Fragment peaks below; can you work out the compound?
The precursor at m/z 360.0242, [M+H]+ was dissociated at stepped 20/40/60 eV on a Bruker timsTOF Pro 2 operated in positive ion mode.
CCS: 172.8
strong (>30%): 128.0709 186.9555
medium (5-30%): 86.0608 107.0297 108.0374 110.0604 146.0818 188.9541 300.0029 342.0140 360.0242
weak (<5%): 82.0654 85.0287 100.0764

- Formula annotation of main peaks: 186.9555 C7H5BrF+; 146.0818 C6H12NO3+; 128.0709 C6H10NO2+; 108.0374 C7H5F+; 86.0608 C4H8NO+
- Assignment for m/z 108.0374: C7H5F+
- Loss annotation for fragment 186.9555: C7H11NO4
- Formula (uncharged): C14H15BrFNO4
- Substructures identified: carboxylic acid; amide; benzene ring; morpholine; aryl fluoride; aryl bromide
- Compound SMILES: O=C(O)CC1CN(C(=O)Cc2ccc(F)c(Br)c2)CCO1
